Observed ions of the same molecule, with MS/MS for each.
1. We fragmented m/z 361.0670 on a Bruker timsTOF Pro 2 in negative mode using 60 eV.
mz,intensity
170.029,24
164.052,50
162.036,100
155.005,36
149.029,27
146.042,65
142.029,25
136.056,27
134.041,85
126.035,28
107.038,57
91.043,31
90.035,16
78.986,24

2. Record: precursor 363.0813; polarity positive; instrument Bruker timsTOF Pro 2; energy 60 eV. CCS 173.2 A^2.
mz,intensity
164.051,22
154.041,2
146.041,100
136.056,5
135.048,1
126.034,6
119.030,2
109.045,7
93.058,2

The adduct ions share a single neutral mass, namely 362.0743 from 361.0670 as [M-H]-, 362.0740 from 363.0813 as [M+H]+.
{"formula": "C17H15FN2O4S", "fragments": "from the [M+H]+ precursor, 164.051 C9H7FNO+; 146.041 C9H5FN+; 136.056 C8H7FN+; 126.034 C9H4N+; 109.045 C7H6F+", "name": "7-fluoro-N-(2-methanesulfonylphenyl)-2-oxo-1,2,3,4-tetrahydroquinoline-4-carboxamide", "smiles": "CS(=O)(=O)c1ccccc1NC(=O)C1CC(=O)Nc2cc(F)ccc21"}
